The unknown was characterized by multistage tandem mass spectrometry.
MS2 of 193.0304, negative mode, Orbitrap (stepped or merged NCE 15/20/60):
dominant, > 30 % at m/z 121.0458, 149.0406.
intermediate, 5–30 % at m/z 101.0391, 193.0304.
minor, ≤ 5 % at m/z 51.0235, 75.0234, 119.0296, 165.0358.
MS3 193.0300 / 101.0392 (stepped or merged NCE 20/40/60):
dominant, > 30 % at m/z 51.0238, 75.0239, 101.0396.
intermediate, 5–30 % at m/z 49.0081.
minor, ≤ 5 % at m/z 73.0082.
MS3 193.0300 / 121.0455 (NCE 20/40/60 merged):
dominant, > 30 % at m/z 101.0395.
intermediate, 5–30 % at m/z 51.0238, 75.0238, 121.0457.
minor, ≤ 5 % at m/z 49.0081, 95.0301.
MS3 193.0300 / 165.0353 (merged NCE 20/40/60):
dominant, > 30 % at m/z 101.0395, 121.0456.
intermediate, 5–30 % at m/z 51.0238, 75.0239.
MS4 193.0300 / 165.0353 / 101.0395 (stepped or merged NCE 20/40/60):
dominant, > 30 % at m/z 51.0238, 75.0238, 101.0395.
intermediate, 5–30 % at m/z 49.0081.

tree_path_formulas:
C10H6FO3-, minus C2HFO3 gives C8H5-
C10H6FO3-, minus C2O3 gives C8H6F-
C10H6FO3-, minus CO gives C9H6FO2-, minus CHFO2 gives C8H5-
- In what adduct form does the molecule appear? [M-H]-
- Formula: C10H7FO3
- Putative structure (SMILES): Cc1c(C(=O)O)oc2c(F)cccc12
